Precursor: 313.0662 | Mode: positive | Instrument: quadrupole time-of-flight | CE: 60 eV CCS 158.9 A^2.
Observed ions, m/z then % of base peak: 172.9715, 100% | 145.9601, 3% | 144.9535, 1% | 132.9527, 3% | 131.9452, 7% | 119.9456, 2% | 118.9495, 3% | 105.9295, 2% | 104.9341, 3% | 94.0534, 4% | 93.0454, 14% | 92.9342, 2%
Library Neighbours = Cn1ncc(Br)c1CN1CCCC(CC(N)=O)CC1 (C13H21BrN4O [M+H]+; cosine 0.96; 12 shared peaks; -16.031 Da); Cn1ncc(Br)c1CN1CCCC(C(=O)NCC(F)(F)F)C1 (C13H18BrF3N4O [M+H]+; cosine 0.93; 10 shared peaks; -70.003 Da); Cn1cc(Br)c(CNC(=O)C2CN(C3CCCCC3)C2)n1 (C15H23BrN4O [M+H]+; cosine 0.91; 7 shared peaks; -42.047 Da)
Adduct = [M+H]+
Formula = C12H17BrN4O
Smiles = Cn1ncc(Br)c1CN1CCCC2C(=O)NCC21
